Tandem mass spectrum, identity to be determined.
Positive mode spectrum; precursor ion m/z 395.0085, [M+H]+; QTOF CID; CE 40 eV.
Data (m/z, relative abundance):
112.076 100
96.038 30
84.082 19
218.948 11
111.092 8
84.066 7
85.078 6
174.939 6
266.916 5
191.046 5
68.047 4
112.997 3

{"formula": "C13H16BrFN2O4S", "smiles": "Brc1cc(OC)c(S(=O)(=O)NC2CCN(C)C(=O)C2)cc1F"}
